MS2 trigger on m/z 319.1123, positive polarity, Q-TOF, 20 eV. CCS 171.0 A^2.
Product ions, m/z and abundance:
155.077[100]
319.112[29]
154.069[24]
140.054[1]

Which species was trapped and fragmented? [M+H]+. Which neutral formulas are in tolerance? C16H18N2O3S (+3.8 ppm), C15H20ClFO4 (+5.1 ppm), C18H19ClO3 (+8.6 ppm); 67 CHNOPSFCl formulas within 10 ppm. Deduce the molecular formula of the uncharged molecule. C16H18N2O3S. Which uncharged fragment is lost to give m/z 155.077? C8H6NO3. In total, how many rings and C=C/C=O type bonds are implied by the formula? 9. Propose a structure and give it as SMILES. CC(C)(C)c1csc(COc2cccc3c2NC(=O)CO3)n1.
